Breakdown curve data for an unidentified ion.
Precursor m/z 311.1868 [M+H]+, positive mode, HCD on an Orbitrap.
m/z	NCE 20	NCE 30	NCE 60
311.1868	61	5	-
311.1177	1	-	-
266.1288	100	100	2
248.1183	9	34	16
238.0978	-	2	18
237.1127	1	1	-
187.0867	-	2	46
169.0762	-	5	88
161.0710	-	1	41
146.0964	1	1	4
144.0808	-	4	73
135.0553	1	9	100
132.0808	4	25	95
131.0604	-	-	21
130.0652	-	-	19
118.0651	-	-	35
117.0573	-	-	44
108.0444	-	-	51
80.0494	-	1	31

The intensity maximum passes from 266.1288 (C16H16N3O+) at low energy to 135.0553 (C7H7N2O+) at high energy.
1. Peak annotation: 266.1288 C16H16N3O+; 248.1183 C16H14N3+; 238.0978 C14H12N3O+; 187.0867 C11H11N2O+; 169.0762 C11H9N2+; 161.0710 C9H9N2O+; 144.0808 C10H10N+; 135.0553 C7H7N2O+
2. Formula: C18H22N4O
3. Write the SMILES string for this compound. CN(C)C(=O)c1cccnc1N1CCC(c2ccccn2)CC1
